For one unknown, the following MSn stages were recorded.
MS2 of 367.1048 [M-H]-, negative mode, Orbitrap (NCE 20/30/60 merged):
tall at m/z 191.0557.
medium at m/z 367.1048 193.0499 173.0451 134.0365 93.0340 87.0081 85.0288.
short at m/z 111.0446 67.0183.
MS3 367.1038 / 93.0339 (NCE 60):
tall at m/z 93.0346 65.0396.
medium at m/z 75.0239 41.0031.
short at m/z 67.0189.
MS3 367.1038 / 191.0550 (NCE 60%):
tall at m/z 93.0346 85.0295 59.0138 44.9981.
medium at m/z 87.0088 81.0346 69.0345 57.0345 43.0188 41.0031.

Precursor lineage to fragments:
C17H19O9-, minus C11H14O8 gives C6H5O-
C17H19O9-, minus C10H8O3 gives C7H11O6-
Identify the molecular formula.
C17H20O9
Assigned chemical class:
Alcohols and polyols
Enter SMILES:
C1(O)C(O)CC(O)(C(=O)O)CC1OC(=O)C=Cc1ccc(O)c(OC)c1
Which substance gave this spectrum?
3-Feruloylquinic acid
